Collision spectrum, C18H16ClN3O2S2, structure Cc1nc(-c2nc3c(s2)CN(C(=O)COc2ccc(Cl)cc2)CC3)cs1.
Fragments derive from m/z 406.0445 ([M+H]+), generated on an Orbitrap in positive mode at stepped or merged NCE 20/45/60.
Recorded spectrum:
strong (>30%): 236.0309 406.0444
medium (5-30%): 96.0027 112.0215 209.0202 220.0122
weak (<5%): 210.0279 279.0494
